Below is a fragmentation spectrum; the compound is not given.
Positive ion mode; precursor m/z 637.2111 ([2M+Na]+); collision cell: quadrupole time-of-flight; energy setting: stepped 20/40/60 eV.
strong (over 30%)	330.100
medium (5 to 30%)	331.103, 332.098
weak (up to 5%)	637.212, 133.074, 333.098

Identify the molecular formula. C13H17N5O2S. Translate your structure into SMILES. CCn1cc(S(=O)(=O)Nc2nccc(C3CC3)n2)nc1C.
